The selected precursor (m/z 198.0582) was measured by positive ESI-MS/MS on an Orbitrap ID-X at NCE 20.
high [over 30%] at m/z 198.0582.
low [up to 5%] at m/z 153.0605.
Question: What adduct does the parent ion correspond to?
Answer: [M+H]+
Question: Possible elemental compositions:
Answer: C9H11NO2S (-0.6 ppm), C7H5F2N5 (-1.9 ppm), C4H12ClN5S (+3.7 ppm), C6H9F2NO4 (+4.9 ppm)
Question: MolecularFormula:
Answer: C9H11NO2S
Question: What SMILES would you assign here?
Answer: Cc1nc(C2CC2)sc1CC(=O)O
